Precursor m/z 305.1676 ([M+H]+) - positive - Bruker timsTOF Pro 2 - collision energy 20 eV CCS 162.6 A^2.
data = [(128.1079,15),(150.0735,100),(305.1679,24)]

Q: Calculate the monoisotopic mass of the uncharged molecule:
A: 304.1598
Q: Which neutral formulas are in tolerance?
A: C14H22F2N2O3 (+1.6 ppm), C17H21FN2O2 (+5.3 ppm), C22H21F (-7.9 ppm); 25 CHNOPSFCl formulas within 10 ppm
Q: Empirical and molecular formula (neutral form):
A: C14H22F2N2O3
Q: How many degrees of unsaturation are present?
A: 4
Q: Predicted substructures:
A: amide; alcohol; tertiary amine; morpholine; pyrrolidine
Q: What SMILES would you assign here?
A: O=C(C1COCCN1CC(F)F)N1C2CCC1C(CO)C2
